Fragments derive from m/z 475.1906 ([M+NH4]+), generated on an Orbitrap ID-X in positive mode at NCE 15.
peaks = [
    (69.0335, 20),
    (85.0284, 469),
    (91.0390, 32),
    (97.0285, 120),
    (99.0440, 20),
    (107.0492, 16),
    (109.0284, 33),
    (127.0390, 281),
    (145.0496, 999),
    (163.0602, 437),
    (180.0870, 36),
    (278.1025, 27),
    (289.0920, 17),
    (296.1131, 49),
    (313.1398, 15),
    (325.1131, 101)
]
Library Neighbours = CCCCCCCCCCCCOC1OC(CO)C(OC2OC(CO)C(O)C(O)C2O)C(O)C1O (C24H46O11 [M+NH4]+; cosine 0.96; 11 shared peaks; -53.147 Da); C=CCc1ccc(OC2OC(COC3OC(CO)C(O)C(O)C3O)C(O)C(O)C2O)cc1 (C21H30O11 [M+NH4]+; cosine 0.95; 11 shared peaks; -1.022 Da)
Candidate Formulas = C19H26Cl2FN7O (+1.7 ppm), C20H27NO11 (-3.6 ppm), C17H30ClF2N5OS2 (+4.2 ppm), C14H26Cl2F5N7 (+4.6 ppm); 116 CHNOPSFCl formulas within 5 ppm
Formula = C20H27NO11
Fragments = 163.0602 C6H11O5+, 145.0496 C6H9O4+, 127.0390 C6H7O3+, 97.0285 C5H5O2+, 85.0284 C4H5O2+
Class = Carbohydrates and carbohydrate conjugates
Np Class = Amino acids and Peptides > Amino acid glycosides > Cyanogenic glycosides
Groups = alcohol; nitrile; glycoside; benzene ring
Name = amygdalin
Smiles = N#CC(OC1OC(COC2OC(CO)C(O)C(O)C2O)C(O)C(O)C1O)c1ccccc1
